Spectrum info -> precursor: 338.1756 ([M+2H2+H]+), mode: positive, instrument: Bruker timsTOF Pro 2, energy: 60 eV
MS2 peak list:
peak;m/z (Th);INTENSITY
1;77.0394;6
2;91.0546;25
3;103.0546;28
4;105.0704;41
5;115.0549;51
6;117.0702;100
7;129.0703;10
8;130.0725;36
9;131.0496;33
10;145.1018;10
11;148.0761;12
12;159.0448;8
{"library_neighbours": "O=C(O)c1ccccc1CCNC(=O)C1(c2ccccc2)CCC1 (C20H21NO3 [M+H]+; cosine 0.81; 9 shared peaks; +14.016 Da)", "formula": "C16H20ClN5O", "precursor_ion": "C16H25ClN5O+", "diagnostic_ions": "91.0546 = benzyl/tropylium, 77.0394 = phenyl", "smiles": "CC(c1nnnn1C1CC1)N1CCOC(c2ccc(Cl)cc2)C1"}
